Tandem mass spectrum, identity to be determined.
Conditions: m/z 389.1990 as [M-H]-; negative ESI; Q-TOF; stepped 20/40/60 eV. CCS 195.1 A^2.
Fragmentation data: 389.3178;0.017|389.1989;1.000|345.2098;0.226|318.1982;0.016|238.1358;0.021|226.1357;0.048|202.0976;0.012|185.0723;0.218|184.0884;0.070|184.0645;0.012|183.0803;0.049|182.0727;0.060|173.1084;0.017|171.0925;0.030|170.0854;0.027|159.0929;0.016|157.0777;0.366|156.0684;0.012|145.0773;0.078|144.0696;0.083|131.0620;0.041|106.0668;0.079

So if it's [M-H]-, the molecule itself is 389.1990 + 1.0073 = 390.2063 Da.
Formula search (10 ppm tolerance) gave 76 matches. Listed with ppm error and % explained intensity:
C20H27FN4O3 -1.1 ppm, 98%
C23H26N4O2 +1.8 ppm, 98%
C21H31N2O3P -2.4 ppm, 86%
C22H31ClN2O2 -2.9 ppm, 85%
Tied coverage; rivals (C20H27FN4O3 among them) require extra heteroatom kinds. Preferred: C23H26N4O2, +1.8 ppm, RDBE 13.
Subformula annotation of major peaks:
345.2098 C22H25N4-, loss of CO2
185.0723 C11H9N2O-, loss of C12H16N2O
184.0884 C11H10N3-, loss of C12H15NO2
157.0777 C10H9N2-, loss of C13H16N2O2
145.0773 C9H9N2-, loss of C14H16N2O2
144.0696 C9H8N2-, loss of C14H17N2O2
106.0668 C7H8N-, loss of C16H17N3O2
Output: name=3-(4-methyl-1H-1,3-benzodiazol-2-yl)-N-[1-(4-methylphenyl)-2-oxopiperidin-3-yl]propanamide; formula=C23H26N4O2; smiles=Cc1ccc(N2CCCC(NC(=O)CCc3nc4c(C)cccc4[nH]3)C2=O)cc1
